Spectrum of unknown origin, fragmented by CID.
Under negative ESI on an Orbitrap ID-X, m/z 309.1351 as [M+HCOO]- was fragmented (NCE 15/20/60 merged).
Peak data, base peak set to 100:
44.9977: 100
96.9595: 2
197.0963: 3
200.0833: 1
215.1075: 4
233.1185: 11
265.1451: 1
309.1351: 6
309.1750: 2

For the [M+HCOO]- case the neutral comes to 309.1351 - 44.9982 = 264.1369 Da.
Candidate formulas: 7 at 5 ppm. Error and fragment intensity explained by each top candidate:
C8H20N6O2S +0.2 ppm, 98%
C12H21FO5 -1.5 ppm, 93%
C8H17F5N4 -1.7 ppm, 89%
C16H16N4 -2.3 ppm, 89%
C15H20O4 +2.8 ppm, 96%
Fragment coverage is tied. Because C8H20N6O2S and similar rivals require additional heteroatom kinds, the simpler C15H20O4 is chosen (+2.8 ppm; RDBE 6).
Major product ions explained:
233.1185 C14H17O3-, loss of C2H4O3
215.1075 C14H15O2-, loss of C2H6O4
Final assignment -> (3S,6S,7R)-illudin S, C15H20O4, CC1=C2C(=CC(C)(CO)C2O)C(=O)C(C)(O)C12CC2
Class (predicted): Lipids and lipid-like molecules / Prenol lipids
Source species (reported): Omphalotus illudens, Omphalotus olearius and 2 more
